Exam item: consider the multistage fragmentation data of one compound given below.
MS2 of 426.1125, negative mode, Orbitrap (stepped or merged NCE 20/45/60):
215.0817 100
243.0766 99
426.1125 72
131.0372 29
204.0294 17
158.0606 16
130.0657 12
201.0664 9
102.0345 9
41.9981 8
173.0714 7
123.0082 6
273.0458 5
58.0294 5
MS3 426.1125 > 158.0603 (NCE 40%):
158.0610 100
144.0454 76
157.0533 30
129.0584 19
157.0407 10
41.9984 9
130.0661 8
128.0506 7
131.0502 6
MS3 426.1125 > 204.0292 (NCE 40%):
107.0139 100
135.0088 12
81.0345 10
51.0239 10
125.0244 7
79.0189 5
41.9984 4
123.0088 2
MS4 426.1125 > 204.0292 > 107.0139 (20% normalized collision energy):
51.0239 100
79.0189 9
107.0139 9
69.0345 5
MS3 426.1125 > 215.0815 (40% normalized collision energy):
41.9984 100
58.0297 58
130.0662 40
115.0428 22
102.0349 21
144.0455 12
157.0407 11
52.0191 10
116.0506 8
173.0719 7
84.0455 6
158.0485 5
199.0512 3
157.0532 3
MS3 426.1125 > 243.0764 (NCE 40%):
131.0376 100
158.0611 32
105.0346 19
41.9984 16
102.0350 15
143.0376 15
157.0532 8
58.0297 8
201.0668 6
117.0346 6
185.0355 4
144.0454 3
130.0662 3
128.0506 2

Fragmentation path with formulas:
C21H20N3O5S- -(C9H9NO3S)-> C12H11N2O2-
C21H20N3O5S- -(C8H9NO2S)-> C13H11N2O3-
{"adduct": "[M-H]-", "formula": "C21H21N3O5S", "name": "N-{4-[3-(2,3-DIHYDRO-1H-INDOLE-1-SULFONYL)-4-METHOXYPHENYL]-3-METHYL-1,2-OXAZOL-5-YL}ACETAMIDE", "smiles": "COc1ccc(-c2c(C)noc2NC(C)=O)cc1S(=O)(=O)N1CCc2ccccc21"}
